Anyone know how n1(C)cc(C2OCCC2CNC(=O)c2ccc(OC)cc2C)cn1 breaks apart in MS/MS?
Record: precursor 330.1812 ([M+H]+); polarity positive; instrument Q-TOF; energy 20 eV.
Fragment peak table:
Big peaks: 149.0597, 153.1030, 165.1037 | Small peaks: 123.0935, 135.0907, 166.0881, 166.1122
CCS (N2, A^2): 186.4
